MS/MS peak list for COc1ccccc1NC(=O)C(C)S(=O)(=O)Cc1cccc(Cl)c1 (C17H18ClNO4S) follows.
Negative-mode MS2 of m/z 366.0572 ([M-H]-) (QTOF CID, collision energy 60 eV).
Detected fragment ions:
mz,intensity
176.0735,23
162.0552,24
161.0471,611
160.0387,74
134.0231,22
125.0160,74
107.0415,70
107.0391,47
107.0365,64
74.9923,45
63.9635,999
CCS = 182.1
